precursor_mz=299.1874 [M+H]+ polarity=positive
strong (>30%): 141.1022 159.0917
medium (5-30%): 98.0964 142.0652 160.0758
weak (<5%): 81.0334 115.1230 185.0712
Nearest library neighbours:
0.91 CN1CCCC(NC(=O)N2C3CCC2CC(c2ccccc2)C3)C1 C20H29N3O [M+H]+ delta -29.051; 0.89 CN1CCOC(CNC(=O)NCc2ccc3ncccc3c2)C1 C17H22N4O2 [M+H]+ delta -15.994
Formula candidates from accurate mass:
C14H23FN4O2 (-1.3 ppm), C9H24ClFN8 (+1.6 ppm), C17H22N4O (+2.6 ppm), C16H27ClN2O (-3.6 ppm), C17H30S2 (+4.1 ppm); 8 CHNOPSFCl formulas within 5 ppm
From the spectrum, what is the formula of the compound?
C17H22N4O
Report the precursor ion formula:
C17H23N4O+
Major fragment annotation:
185.0712 C11H9N2O+, 159.0917 C10H11N2+, 142.0652 C10H8N+, 141.1022 C7H13N2O+, 98.0964 C6H12N+
Present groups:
tertiary amine, urea, benzene ring, pyridine, pyrrolidine
Predicted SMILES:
CN1CCCC1CNC(=O)NCc1cccc2cccnc12
MS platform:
Orbitrap ID-X
Energy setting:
30% (normalized)
